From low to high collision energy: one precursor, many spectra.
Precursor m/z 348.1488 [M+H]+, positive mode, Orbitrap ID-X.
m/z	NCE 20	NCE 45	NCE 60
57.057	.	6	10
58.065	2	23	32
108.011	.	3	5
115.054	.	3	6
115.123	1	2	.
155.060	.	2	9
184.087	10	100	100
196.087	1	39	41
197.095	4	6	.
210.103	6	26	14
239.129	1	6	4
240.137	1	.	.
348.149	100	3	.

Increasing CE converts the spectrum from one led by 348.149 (C16H22N5O2S+) to one led by 184.087 (C11H10N3+).
1. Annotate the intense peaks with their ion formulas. 210.103 C13H12N3+, 196.087 C12H10N3+, 184.087 C11H10N3+, 58.065 C3H8N+, 57.057 C3H7N+
2. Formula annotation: C16H21N5O2S
3. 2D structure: CN(C)S(=O)(=O)N(C)C1CN(c2ccc(-c3ccccc3)nn2)C1
